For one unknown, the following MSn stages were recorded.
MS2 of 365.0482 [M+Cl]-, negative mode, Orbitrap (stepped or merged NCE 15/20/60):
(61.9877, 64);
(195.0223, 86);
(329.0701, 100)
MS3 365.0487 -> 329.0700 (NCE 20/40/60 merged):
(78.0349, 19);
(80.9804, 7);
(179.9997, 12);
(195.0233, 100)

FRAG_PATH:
C15H14ClN4O3S- -(ClH)-> C15H13N4O3S-
{"formula": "C15H14N4O3S", "smiles": "Cn1c(=O)c2cc(C(=O)NCc3cccnc3)sc2n(C)c1=O"}
